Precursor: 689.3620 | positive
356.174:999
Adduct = [2M+Na]+
Formula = C18H24FN3O2
Fragments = 356.174 C18H24FN3NaO2+
Rdbe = 8
Instrument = Bruker timsTOF Pro 2
Collision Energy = 20 eV
Ccs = 244.8
